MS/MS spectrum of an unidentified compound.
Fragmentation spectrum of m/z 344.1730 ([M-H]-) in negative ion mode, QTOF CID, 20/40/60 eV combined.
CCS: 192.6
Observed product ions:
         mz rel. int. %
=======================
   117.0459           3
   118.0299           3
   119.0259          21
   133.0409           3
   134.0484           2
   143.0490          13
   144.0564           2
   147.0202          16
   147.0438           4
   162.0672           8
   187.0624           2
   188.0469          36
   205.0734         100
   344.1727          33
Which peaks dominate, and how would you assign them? 205.0734 C9H9N4O2-, 188.0469 C9H6N3O2-, 162.0672 C8H8N3O-, 119.0259 C6H3N2O-, 118.0299 C7H4NO-. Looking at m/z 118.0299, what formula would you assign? C7H4NO-. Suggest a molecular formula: C17H23N5O3. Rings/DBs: 9. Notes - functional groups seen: amide, nitrile, urea. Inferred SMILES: Cc1nn(CC(=O)NC(=O)NC2CCCCC2C)c(=O)c(C#N)c1C.
